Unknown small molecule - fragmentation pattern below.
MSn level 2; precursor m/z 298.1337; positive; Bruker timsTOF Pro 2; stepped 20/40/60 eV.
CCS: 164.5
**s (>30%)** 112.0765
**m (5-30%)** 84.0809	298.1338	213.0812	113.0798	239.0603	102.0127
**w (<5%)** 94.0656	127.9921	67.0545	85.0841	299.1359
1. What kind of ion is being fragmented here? [M+H]+
2. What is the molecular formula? C12H19N5O2S
3. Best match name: N1-(propan-2-yl)-N4-(1,3,4-thiadiazol-2-yl)piperidine-1,4-dicarboxamide
4. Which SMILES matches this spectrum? CC(C)NC(=O)N1CCC(C(=O)Nc2nncs2)CC1
